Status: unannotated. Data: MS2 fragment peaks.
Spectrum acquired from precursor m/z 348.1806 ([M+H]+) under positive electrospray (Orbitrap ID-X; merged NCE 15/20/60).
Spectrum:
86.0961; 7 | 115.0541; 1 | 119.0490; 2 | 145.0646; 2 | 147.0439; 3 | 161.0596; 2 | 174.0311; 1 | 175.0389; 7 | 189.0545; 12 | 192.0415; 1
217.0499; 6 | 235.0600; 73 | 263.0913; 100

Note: [M+H]+ assumed; M = 348.1806 - 1.0073 = 347.1733 Da.
Filtering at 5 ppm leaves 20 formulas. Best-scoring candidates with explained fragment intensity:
C19H25NO5 +0.1 ppm, 100%
C10H27FN5O5P -0.2 ppm, 91%
C17H27F2NO2S +0.8 ppm, 94%
C9H23F2N7O5 +1.3 ppm, 93%
Fragment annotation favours C19H25NO5, with a +0.1 ppm error and RDBE of 8.
The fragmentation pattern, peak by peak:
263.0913 C14H15O5+, loss of piperidine (C5H11N)
235.0600 C12H11O5+, loss of C7H15N
189.0545 C11H9O3+, loss of C8H17NO2
175.0389 C10H7O3+, loss of C9H19NO2
86.0961 C5H12N+, loss of C14H14O5
Fragmentation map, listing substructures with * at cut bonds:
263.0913 *Cc1cc(OC)c(O)c2c(C(=O)OCC)c(C)oc12
189.0545 *Cc1cc(OC)c(O)c2c(*)c(C)oc12
175.0389 *c1cc(OC)c(O)c2c(*)c(C)oc12
86.0961 *N1CCCCC1
All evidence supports C19H25NO5 with the connectivity CCOC(=O)c1c(C)oc2c(CN3CCCCC3)cc(OC)c(O)c12.
